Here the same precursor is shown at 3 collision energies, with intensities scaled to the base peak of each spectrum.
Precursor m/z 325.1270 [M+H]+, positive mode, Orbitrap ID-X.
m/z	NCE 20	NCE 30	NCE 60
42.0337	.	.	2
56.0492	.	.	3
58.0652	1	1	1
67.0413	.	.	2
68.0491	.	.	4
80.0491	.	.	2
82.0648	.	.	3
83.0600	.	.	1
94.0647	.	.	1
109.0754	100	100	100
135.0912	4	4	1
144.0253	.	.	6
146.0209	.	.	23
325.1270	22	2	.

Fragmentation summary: 146.0209 C6H3F3N+; 109.0754 C6H9N2+. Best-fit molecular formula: C15H15F3N4O. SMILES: Cn1ncc2c1CCCN(C(=O)c1ncccc1C(F)(F)F)C2.
